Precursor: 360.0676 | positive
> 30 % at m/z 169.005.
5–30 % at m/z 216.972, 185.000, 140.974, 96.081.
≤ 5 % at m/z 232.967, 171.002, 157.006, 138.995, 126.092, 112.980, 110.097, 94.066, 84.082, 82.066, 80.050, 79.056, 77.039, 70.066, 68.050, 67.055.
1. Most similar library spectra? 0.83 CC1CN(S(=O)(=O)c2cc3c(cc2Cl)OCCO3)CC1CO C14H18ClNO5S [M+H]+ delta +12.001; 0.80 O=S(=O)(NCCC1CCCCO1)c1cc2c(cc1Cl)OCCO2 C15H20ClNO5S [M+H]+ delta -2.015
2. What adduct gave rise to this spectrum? [M+H]+
3. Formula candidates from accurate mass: C12H19ClFNO6S (-0.7 ppm), C9H13F4N7S2 (-1.9 ppm), C15H18ClNO5S (+2.5 ppm), C13H11F6NO4 (+3.1 ppm), C13H15Cl2F4N3 (+6.7 ppm); 124 CHNOPSFCl formulas within 10 ppm
4. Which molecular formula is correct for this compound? C15H18ClNO5S
5. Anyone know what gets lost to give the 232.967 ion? C7H13NO
6. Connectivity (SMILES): O=S(=O)(c1cc2c(cc1Cl)OCCO2)N1CCOC(C2CC2)C1
7. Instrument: Bruker timsTOF Pro 2
8. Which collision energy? 40 eV
9. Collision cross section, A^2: 176.1
